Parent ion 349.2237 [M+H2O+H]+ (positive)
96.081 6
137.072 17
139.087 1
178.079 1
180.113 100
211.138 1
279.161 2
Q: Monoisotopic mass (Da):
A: 330.2056
Q: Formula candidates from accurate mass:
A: C18H26N4O2 (+0.9 ppm), C17H31ClN2O2 (-4.7 ppm), C17H30O6 (+4.9 ppm), C16H25F3N4 (+8.3 ppm); 20 CHNOPSFCl formulas within 10 ppm
Q: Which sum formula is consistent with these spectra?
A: C18H26N4O2
Q: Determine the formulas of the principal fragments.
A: 180.113 C9H14N3O+, 137.072 C7H9N2O+, 96.081 C6H10N+
Q: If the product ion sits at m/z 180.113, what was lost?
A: C9H15NO2
Q: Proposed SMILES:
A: COCc1ccc(CNCC2CC(c3nnc(C)[nH]3)CC2O)cc1
Q: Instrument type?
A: Bruker timsTOF Pro 2
Q: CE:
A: 40 eV
Q: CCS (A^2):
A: 192.6
